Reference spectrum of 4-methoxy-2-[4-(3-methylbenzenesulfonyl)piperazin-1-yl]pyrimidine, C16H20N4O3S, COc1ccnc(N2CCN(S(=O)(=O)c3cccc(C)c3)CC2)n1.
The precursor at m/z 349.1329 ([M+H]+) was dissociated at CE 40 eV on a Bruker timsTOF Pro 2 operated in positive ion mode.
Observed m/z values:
Intense (30-100%): m/z 126.067 [C5H8N3O+]
Moderate (5-30%): m/z 138.067 [C6H8N3O+]	139.074	152.082 [C7H10N3O+]
Faint (0-5%): m/z 70.029	91.054 [C7H7+]	109.040 [C5H5N2O+]	110.047 [C5H6N2O+]	150.066 [C7H8N3O+]	164.082 [C8H10N3O+]	193.108 [C9H13N4O+]	349.132 [C16H21N4O3S+]
